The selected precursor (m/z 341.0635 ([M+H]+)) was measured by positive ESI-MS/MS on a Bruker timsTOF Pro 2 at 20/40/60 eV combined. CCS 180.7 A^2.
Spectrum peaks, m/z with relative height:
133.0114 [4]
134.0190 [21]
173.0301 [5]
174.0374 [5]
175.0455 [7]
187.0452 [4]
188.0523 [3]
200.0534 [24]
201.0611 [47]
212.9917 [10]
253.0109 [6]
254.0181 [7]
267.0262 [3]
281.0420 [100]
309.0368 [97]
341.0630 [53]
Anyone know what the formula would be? C14H16N2O4S2
Propose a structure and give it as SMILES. COC(=O)CCCc1nc(-c2ccc(S(N)(=O)=O)cc2)cs1
